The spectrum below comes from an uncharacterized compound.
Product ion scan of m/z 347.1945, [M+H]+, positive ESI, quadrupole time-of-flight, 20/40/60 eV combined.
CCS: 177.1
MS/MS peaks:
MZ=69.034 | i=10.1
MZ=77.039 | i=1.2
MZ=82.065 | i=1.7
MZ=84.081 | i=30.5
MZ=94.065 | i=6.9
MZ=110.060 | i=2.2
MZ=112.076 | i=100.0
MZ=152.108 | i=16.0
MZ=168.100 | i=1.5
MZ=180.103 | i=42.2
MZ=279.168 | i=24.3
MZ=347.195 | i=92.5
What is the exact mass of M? 346.1868
What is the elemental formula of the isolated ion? C17H26F3N2O2+
Diagnostic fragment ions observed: 84.081 = tetrahydropyridinium (piperidine type)
Provide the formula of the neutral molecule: C17H25F3N2O2
Structure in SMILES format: O=C(C1CC1)N1CCC(C(=O)N(CC2CCC2)CC(F)(F)F)CC1
